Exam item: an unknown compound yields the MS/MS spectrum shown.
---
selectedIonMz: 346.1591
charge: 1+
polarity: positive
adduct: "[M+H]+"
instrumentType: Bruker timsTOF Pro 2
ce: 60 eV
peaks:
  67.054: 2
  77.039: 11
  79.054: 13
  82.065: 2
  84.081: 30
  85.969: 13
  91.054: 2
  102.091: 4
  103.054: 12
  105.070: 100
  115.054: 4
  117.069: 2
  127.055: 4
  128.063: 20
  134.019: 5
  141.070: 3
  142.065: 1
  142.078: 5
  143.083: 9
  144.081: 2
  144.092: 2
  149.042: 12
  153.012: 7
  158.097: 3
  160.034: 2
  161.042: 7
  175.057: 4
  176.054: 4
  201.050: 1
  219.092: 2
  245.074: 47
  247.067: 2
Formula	C18H23N3O2S
Name	4-hydroxy-N-{4-methyl-5-[(3-methylphenyl)methyl]-1,3-thiazol-2-yl}piperidine-1-carboxamide
Smiles	Cc1cccc(Cc2sc(NC(=O)N3CCC(O)CC3)nc2C)c1
